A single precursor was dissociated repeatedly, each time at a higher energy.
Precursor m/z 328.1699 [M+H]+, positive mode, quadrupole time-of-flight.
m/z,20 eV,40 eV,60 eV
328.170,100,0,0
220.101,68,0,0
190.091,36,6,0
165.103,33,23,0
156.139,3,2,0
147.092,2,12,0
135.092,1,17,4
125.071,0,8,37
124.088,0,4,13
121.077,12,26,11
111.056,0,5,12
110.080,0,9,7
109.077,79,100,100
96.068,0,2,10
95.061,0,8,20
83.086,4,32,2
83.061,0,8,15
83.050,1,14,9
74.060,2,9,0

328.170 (C15H26N3O3S+) rules the low-energy spectrum, and 109.077 (C6H9N2+) rules the high-energy one.
- Annotate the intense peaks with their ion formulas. 220.101 C9H18NO3S+; 190.091 C8H16NO2S+; 165.103 C9H13N2O+; 147.092 C9H11N2+; 135.092 C8H11N2+; 125.071 C6H9N2O+; 124.088 C6H10N3+; 121.077 C7H9N2+
- Give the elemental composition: C15H25N3O3S
- Known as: 1-cyclopentyl-N-[2-(1-methyl-1H-pyrazol-5-yl)oxan-4-yl]methanesulfonamide
- Proposed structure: c1cc(C2CC(NS(=O)(=O)CC3CCCC3)CCO2)n(C)n1
